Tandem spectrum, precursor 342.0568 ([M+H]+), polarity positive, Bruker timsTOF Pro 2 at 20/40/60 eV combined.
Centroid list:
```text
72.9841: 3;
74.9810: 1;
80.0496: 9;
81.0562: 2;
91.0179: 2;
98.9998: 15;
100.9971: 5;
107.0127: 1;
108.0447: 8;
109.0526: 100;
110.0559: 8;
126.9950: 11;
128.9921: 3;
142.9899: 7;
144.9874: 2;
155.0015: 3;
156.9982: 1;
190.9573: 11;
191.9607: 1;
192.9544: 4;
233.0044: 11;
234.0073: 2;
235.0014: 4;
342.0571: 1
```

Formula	C15H16ClNO4S
Smiles	CCCOc1cc(S(=O)(=O)Nc2ccccc2O)ccc1Cl
